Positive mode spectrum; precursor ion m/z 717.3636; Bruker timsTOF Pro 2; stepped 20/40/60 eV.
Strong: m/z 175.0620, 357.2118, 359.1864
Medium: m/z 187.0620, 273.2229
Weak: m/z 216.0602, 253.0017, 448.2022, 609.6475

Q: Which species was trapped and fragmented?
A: [2M+H]+
Q: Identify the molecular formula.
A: C22H22N4O
Q: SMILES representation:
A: c12ccccc1nnc(C(=O)N1CC3(CCCCC3)C1c1ccccc1)n2
